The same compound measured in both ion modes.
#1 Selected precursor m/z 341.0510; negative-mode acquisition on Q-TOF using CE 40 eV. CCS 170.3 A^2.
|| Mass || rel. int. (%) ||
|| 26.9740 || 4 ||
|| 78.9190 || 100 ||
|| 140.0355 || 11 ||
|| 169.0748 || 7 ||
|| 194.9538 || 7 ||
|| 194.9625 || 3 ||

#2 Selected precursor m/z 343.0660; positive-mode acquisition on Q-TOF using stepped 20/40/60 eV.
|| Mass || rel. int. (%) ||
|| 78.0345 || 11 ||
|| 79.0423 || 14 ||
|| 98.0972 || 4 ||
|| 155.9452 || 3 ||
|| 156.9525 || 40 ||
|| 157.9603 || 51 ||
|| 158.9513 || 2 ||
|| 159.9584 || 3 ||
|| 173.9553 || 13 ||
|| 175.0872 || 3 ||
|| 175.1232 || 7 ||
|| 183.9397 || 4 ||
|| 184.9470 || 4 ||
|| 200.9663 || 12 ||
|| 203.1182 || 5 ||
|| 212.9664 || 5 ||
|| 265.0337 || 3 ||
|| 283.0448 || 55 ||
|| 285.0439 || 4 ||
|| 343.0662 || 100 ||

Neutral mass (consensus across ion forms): 342.0583 from 341.0510 as [M-H]-, 342.0587 from 343.0660 as [M+H]+
Write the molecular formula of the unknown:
C14H19BrN2O3
For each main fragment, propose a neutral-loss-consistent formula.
from the [M+H]+ precursor, 283.0448 C12H16BrN2O+; 200.9663 C6H6BrN2O+; 157.9603 C5H5BrN+; 156.9525 C5H4BrN+; 79.0423 C5H5N+
Output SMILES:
CCC(CC)C(NC(=O)c1ccncc1Br)C(=O)OC
Name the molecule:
methyl 2-[(3-bromopyridin-4-yl)formamido]-3-ethylpentanoate
